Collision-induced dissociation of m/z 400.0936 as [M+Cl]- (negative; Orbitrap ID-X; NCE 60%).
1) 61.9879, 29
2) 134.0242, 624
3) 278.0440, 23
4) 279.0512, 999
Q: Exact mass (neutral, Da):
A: 365.1239
Q: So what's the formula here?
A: C19H18F3NO3
Q: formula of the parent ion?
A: C19H18ClF3NO3-
Q: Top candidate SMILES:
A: N(C(=O)c1cccc(C(F)(F)F)c1)c1ccc(OCC2CCCO2)cc1
